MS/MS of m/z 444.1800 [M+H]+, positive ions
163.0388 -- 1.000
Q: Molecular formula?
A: C27H25NO5
Q: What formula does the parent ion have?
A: C27H26NO5+
Q: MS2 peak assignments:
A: 163.0388 C9H7O3+
Q: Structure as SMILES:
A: c1(C(=O)CC2(O)C(=O)N(Cc3cc(C)ccc3C)c3ccccc32)ccc2c(c1)OCCO2
Q: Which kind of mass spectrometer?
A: Orbitrap ID-X
Q: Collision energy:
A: NCE 15
